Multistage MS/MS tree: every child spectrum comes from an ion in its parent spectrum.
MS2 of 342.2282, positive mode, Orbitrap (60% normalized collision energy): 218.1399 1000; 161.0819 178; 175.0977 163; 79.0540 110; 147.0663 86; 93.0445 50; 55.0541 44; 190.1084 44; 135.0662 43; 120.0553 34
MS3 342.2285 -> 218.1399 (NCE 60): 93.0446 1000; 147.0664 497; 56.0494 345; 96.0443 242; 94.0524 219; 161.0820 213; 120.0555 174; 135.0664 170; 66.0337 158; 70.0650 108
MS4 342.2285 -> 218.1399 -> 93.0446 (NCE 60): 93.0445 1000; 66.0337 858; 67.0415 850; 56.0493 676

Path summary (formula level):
C19H28N5O+ -(C8H12O)-> C11H16N5+
1. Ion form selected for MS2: [M+H]+
2. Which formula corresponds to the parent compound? C19H27N5O
3. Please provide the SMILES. C1CN(C(=O)CCC2CCCC2)CCCN1c1nnc2ccccn12
4. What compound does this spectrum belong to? 3-CYCLOPENTYL-1-(4-{[1,2,4]TRIAZOLO[4,3-A]PYRIDIN-3-YL}-1,4-DIAZEPAN-1-YL)PROPAN-1-ONE
